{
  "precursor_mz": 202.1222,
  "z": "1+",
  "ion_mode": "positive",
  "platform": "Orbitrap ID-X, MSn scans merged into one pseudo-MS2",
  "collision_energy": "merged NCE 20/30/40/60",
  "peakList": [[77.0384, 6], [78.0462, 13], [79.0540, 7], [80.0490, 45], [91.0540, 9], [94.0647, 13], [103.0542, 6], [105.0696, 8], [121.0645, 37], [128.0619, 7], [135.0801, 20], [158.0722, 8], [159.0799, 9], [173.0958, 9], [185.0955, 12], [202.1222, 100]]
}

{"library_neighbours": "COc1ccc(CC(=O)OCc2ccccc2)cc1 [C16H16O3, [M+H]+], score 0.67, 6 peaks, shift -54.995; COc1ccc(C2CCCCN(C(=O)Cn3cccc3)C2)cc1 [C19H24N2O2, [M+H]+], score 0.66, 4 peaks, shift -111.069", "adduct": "[M+H-H2O]+", "neutral_mass": "219.1259", "formula": "C13H17NO2", "smiles": "c1cc(C(=O)C2CCNCC2)ccc1OC"}
